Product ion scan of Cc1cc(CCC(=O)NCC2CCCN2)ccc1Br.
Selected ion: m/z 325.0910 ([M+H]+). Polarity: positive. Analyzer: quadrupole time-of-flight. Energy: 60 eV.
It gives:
strong (>30%): 84.0812 182.9813
medium (5-30%): 103.0548 104.0630 117.0708 118.0782
weak (<5%): 78.0470 82.0657 91.0552 115.0539 196.9964
